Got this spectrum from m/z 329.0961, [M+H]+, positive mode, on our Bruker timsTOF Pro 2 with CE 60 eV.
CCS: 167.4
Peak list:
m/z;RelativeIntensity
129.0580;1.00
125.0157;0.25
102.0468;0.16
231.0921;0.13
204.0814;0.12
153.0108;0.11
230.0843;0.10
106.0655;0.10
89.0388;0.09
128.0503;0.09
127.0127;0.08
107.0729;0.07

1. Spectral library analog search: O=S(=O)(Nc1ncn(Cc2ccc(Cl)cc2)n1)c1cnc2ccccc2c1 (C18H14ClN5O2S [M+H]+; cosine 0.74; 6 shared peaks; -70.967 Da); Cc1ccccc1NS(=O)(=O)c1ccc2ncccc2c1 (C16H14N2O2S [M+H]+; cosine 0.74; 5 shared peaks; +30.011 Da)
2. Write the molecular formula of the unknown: C17H16N2O3S
3. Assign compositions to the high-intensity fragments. 129.0580 C9H7N+; 128.0503 C9H6N+; 107.0729 C7H9N+; 106.0655 C7H8N+; 102.0468 C8H6+; 89.0388 C7H5+
4. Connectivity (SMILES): COCc1cccc(NS(=O)(=O)c2cccc3ncccc23)c1
